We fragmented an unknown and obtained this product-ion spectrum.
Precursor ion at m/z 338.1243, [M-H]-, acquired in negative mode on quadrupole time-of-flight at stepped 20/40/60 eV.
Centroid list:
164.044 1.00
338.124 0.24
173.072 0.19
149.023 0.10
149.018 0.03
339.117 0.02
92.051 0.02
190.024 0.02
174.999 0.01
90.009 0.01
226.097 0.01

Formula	C15H16F3N5O
Smiles	Cn1cc(NC(=O)NC2CCCc3cccnc32)c(C(F)(F)F)n1
